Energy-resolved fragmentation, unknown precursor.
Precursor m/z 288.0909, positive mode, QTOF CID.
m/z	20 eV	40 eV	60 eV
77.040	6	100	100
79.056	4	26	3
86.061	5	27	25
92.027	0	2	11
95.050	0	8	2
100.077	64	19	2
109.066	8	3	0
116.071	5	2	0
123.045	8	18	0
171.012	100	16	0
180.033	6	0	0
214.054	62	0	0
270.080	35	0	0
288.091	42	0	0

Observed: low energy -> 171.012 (C7H7O3S+) base peak; high energy -> 77.040 (C6H5+) base peak.
ADDUCT: [M+H]+
FRAGMENTS: 270.080 C12H16NO4S+, 214.054 C9H12NO3S+, 171.012 C7H7O3S+, 100.077 C5H10NO+, 92.027 C6H4O+, 86.061 C4H8NO+, 79.056 C6H7+, 77.040 C6H5+
FORMULA: C12H17NO5S
SMILES: COc1ccccc1S(=O)(=O)N1CCOCC1CO
NAME: [(3R)-4-(2-methoxybenzenesulfonyl)morpholin-3-yl]methanol
